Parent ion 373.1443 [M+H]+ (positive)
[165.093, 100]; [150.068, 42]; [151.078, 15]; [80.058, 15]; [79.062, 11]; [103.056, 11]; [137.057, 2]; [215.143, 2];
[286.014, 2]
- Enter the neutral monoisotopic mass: 372.1355
- Which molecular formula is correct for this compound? C16H24N2O6S
- Give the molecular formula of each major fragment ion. 150.068 C9H10O2+
- SMILES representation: O=S(=O)(NCCc1ccc(OC)cc1OC)N1CCC(C(=O)O)CC1
- Instrument: Bruker timsTOF Pro 2
- CE: 40 eV
- CCS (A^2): 260.5
